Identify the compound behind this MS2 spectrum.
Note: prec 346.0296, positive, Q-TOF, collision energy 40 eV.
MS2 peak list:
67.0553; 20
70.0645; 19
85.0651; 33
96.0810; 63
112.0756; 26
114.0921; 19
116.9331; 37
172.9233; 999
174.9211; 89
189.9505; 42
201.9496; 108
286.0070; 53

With [M+H]+ as the ion type, we get M = 346.0296 - 1.0073 = 345.0223.
Elemental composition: C13H16BrNO5, +3.3 ppm, RDBE 6.
Explained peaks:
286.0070 C11H13BrNO3+, loss of acetic acid (C2H4O2)
201.9496 C6H5BrNO2+, loss of C7H12O3
189.9505 C5H5BrNO2+, loss of C8H12O3
172.9233 C5H2BrO2+, loss of C8H15NO3
116.9331 C3H2Br+, loss of C10H15NO5
96.0810 C6H10N+, loss of C7H7BrO5
85.0651 C5H9O+, loss of C8H8BrNO4
Substructure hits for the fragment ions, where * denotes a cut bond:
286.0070 *CN(CC1CCCO1)C(=O)c1ccc(Br)o1
189.9505 *N(*)C(=O)c1ccc(Br)o1
172.9233 *C(=O)c1ccc(Br)o1
85.0651 *CC1CCCO1
Final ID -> O=C(O)CCN(CC1CCCO1)C(=O)c1ccc(Br)o1 | C13H16BrNO5
